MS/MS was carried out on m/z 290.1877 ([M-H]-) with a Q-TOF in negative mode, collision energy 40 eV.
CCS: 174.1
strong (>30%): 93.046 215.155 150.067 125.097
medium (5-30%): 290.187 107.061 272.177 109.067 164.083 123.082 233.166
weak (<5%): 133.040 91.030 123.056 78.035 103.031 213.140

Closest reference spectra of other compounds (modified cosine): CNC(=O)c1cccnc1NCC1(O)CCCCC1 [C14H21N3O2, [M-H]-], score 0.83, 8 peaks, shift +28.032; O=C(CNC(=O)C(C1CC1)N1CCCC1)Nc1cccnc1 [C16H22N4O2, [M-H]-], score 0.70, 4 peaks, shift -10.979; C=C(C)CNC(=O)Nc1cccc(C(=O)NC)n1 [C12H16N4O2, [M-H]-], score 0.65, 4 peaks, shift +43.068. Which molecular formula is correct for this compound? C16H25N3O2. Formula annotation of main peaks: 215.155 C14H19N2-, 150.067 C7H8N3O-, 125.097 C8H13O-, 107.061 C6H7N2-, 93.046 C5H5N2-. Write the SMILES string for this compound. CNC(=O)c1cccnc1NCC1(O)CCCC(C)(C)C1. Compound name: 2-{[(1-hydroxy-3,3-dimethylcyclohexyl)methyl]amino}-N-methylpyridine-3-carboxamide.
